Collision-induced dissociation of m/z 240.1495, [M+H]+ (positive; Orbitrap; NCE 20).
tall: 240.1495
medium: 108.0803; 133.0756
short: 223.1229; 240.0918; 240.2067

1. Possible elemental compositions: C15H17N3 (-0.1 ppm), C7H21N5O2S (+2.6 ppm), C12H18FN3O (-4.9 ppm)
2. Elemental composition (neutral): C15H17N3
3. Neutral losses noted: H3N (ammonia) to 223.1229
4. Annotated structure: NC(=Nc1ccccc1C)Nc1ccccc1C
5. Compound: 1,3-Di-o-tolylguanidine
